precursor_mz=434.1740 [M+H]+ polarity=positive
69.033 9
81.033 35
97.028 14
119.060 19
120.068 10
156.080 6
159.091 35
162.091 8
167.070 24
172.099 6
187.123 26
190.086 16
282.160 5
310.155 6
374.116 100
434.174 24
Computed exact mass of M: 433.1671. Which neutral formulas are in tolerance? C21H27N3O5S (-1.0 ppm), C23H28ClNO5 (+2.6 ppm), C13H27Cl2F2N9O (-3.8 ppm), C17H20F5N7O (+4.1 ppm), C18H29Cl2N5O3 (+4.6 ppm); 82 CHNOPSFCl formulas within 5 ppm. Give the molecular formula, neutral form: C21H27N3O5S. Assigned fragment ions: 374.116 C18H20N3O4S+, 159.091 C10H11N2+, 81.033 C5H5O+. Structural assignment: CC(C)OCc1ccc(C(=O)N2CCC(N3c4ccccc4N(C)S3(=O)=O)CC2)o1. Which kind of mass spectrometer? Orbitrap ID-X. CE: merged NCE 15/20/30/60.
